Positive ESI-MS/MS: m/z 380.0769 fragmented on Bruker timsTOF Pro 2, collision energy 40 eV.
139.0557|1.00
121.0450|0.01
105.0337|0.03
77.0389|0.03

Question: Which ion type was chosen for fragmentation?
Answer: [M+H]+
Question: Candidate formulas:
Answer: C18H15F2NO4S (+1.7 ppm), C11H18N5O6PS (-5.1 ppm), C10H12ClF2N9O3 (-6.2 ppm), C15H15FN5O2PS (+7.4 ppm), C11H20F2NO7PS (+7.9 ppm); 148 CHNOPSFCl formulas within 10 ppm
Question: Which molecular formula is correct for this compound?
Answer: C18H15F2NO4S
Question: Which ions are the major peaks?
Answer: 139.0557 C8H8FO+; 105.0337 C7H5O+
Question: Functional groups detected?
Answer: sulfone, methoxy, benzene ring, aryl fluoride
Question: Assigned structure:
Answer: O=S(=O)(Cc1ccc(OC)c(F)c1)Cc1coc(-c2ccc(F)cc2)n1
